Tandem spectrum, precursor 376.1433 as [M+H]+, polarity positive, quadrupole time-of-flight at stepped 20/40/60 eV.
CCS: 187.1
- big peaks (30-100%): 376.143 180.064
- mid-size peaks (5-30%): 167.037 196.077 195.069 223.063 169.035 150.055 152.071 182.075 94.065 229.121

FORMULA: C19H22ClN3O3
PRECURSOR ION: C19H23ClN3O3+
FRAGMENTS: 223.063 C11H12ClN2O+; 195.069 C10H12ClN2+; 167.037 C8H8ClN2+
SMILES: CN1CCCN(C(=O)c2coc(C3CCOCC3)n2)c2cc(Cl)ccc21
NAME: 7-chloro-1-methyl-5-[2-(oxan-4-yl)-1,3-oxazole-4-carbonyl]-2,3,4,5-tetrahydro-1H-1,5-benzodiazepine
